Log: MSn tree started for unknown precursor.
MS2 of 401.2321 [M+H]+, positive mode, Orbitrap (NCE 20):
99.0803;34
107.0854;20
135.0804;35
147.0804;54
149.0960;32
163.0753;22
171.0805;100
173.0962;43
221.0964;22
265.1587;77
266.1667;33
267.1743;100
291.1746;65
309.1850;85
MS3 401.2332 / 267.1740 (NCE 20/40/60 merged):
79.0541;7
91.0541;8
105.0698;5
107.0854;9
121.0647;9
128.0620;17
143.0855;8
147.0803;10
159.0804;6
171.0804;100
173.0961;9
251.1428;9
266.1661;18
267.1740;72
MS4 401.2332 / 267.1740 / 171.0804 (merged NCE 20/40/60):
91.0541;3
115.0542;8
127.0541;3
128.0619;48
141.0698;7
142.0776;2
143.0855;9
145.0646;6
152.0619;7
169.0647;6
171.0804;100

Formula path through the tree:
C24H33O5+, minus C5H10O4 gives C19H23O+, minus C7H12 gives C12H11O+
Question: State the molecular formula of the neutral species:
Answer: C24H32O5
Question: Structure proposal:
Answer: CCC(=O)OC1(C(C)=O)CCC2C3CCC4=CC(=O)C=CC4(C)C3C(O)CC21C
Question: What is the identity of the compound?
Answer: deprodone propionate
